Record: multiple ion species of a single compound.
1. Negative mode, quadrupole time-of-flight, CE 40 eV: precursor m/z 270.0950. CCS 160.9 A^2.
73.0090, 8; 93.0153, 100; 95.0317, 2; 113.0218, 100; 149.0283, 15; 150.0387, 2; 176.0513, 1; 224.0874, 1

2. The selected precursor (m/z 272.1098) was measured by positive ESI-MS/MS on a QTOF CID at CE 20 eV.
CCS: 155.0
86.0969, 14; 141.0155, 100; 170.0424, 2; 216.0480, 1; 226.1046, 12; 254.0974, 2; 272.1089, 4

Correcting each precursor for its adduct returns 271.1023 from 270.0950 as [M-H]-; 271.1025 from 272.1098 as [M+H]+.
Based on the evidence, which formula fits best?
C13H15F2NO3
Annotate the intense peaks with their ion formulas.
from the [M+H]+ precursor, 226.1046 C12H14F2NO+, 141.0155 C7H3F2O+, 86.0969 C5H12N+
Propose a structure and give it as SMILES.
CC(C)CN(CC(=O)O)C(=O)c1cc(F)ccc1F
Any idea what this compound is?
2-[1-(2,5-difluorophenyl)-N-(2-methylpropyl)formamido]acetic acid
